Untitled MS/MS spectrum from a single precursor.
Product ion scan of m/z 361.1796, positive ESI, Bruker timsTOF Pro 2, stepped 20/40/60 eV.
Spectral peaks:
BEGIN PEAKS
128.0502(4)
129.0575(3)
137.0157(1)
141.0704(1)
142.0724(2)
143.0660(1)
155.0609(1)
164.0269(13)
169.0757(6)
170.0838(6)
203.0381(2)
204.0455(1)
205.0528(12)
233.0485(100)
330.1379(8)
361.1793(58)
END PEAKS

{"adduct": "[M+H]+", "formula": "C19H25ClN4O", "smiles": "C(NC)C1CCCN(C(=O)c2ccc(-n3nc(C)c(Cl)c3C)cc2)C1"}
